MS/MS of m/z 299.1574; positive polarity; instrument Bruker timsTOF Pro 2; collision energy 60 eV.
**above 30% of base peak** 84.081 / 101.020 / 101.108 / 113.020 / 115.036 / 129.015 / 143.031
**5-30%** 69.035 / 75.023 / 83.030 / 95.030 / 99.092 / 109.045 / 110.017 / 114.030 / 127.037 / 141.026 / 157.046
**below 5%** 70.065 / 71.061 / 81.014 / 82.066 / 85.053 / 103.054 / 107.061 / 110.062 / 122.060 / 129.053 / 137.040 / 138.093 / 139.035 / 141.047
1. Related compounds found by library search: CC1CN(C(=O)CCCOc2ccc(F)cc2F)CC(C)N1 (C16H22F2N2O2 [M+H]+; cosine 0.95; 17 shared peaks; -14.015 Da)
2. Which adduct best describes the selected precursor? [M+H]+
3. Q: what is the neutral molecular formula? C15H20F2N2O2
4. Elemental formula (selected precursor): C15H21F2N2O2+
5. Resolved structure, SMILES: CC1CN(C(=O)CCCOc2ccc(F)cc2F)CCN1
